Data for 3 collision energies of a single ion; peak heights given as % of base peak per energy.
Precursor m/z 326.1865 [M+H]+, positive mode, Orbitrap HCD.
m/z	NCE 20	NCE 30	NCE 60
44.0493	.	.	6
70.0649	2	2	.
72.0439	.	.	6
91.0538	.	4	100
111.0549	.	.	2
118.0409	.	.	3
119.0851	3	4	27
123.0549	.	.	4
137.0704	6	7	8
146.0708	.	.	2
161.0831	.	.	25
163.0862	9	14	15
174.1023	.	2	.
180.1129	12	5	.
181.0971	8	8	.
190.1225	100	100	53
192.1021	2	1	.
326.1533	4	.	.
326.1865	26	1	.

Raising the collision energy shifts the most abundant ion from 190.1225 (C12H16NO+) to 91.0538 (C7H7+).
Question: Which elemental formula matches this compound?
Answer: C19H23N3O2
Question: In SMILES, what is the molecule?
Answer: CCC(C(=O)NCCn1cnc(C2CC2)cc1=O)c1ccccc1
Question: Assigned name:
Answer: N-[2-(4-cyclopropyl-6-oxo-1,6-dihydropyrimidin-1-yl)ethyl]-2-phenylbutanamide
